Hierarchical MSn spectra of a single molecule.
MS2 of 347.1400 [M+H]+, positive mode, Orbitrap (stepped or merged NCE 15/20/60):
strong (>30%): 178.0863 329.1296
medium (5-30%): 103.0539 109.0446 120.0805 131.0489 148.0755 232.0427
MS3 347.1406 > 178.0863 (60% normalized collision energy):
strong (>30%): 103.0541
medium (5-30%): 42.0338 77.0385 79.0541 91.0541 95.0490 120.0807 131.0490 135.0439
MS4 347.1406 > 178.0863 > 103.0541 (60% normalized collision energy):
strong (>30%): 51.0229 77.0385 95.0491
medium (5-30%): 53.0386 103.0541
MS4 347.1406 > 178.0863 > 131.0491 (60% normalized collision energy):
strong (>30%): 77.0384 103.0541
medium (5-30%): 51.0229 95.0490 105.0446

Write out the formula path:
C18H20FN2O4+ -(C8H8FNO2)-> C10H12NO2+ -(C2H5NO2)-> C8H7+
C18H20FN2O4+ -(C8H8FNO2)-> C10H12NO2+ -(CH5NO)-> C9H7O+
FORMULA	C18H19FN2O4
SMILES	CC(O)(CNC(=O)NCc1ccc(F)cc1)c1ccc2c(c1)OCO2
